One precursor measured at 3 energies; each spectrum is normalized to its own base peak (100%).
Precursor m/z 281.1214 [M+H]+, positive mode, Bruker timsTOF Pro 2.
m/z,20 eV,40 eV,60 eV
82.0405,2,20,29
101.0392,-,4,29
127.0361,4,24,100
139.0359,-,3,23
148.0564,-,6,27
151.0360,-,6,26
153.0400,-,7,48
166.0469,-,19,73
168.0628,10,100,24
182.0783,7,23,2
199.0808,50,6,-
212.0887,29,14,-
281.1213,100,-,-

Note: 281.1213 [C13H15F2N4O+] is the top peak at low CE, replaced by 127.0361 [C7H5F2+] once the energy is high.
Which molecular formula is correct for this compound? C13H14F2N4O. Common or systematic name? 2-(2,4-difluorophenyl)-4-[(1H-1,2,3-triazol-4-yl)methyl]morpholine. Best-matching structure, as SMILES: Fc1ccc(C2CN(Cc3c[nH]nn3)CCO2)c(F)c1.
